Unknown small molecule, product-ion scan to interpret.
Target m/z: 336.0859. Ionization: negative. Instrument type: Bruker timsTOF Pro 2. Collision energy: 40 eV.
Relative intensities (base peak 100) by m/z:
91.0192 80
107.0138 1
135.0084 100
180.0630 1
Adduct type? [M-H]-. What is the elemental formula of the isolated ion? C17H13F3NO3-. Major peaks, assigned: 135.0084 C7H3O3-; 91.0192 C6H3O-. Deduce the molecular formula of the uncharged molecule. C17H14F3NO3. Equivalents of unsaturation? 10. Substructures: amide, phenol, benzene ring, pyrrolidine, aryl fluoride. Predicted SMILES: O=C(c1ccc(O)cc1O)N1CCC(F)(c2cc(F)cc(F)c2)C1.
